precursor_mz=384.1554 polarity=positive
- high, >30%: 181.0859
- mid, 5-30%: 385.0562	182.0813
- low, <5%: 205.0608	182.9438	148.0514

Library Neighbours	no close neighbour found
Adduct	[M+H]+
Formula	C20H21N3O5
Fragments	182.0813 C9H12NO3+, 181.0859 C10H13O3+
Groups	amide; methoxy; benzene ring
Name	3-methyl-4-oxo-N-(3,4,5-trimethoxybenzyl)-3,4-dihydro-1-phthalazinecarboxamide
Smiles	COc1cc(CNC(=O)c2nn(C)c(=O)c3ccccc23)cc(OC)c1OC
Instrument	Orbitrap ID-X
Collision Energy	stepped or merged NCE 20/30/60
